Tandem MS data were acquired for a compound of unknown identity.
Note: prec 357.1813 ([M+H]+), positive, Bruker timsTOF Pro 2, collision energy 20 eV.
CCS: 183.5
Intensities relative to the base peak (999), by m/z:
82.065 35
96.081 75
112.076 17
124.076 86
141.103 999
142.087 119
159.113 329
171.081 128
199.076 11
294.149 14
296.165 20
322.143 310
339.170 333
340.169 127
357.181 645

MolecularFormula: C20H24N2O4. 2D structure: c1cc(OC)cc2c(CC(=O)N3CCCC(O)(CC(N)=O)C3)cccc12. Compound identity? 2-{3-hydroxy-1-[2-(7-methoxynaphthalen-1-yl)acetyl]piperidin-3-yl}acetamide.
